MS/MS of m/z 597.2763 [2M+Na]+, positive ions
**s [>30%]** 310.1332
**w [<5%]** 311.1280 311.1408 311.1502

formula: C16H18FN3O
precursor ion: C32H36F2N6NaO2+
fragments: 310.1332 C16H18FN3NaO+
instrument: Bruker timsTOF Pro 2
collision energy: 40 eV
ccs: 238.9
